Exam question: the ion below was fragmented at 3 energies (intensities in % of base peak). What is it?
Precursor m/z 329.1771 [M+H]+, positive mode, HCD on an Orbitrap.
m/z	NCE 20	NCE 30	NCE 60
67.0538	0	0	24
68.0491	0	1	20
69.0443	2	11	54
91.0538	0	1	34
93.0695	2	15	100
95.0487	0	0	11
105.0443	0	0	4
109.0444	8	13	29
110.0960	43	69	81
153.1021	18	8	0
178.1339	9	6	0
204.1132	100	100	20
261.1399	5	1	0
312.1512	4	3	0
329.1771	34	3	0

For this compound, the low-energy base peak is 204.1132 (C11H14N3O+) and the high-energy base peak is 93.0695 (C7H9+).
- Assign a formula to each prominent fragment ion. 204.1132 C11H14N3O+, 153.1021 C8H13N2O+, 110.0960 C7H12N+, 109.0444 C7H6F+, 95.0487 C6H7O+, 93.0695 C7H9+, 91.0538 C7H7+, 69.0443 C3H5N2+
- Formula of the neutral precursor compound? C18H21FN4O
- Compound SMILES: c1cc(CNC(=O)N2C3CCC2CC(n2cccn2)C3)ccc1F
